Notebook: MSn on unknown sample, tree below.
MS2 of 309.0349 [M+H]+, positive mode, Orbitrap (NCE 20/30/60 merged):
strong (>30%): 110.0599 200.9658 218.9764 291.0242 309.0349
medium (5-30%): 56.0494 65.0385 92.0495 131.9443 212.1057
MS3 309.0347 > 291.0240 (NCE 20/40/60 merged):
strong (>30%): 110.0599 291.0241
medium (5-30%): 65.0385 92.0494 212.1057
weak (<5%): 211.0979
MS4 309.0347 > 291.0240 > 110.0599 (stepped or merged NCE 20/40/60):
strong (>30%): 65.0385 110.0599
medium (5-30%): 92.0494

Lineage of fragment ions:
C12H14BrN4O+ -(H2O)-> C12H12BrN4+
{"formula": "C12H13BrN4O", "smiles": "Cc1c(Br)c(C(=O)NCc2ccccn2)nn1C"}
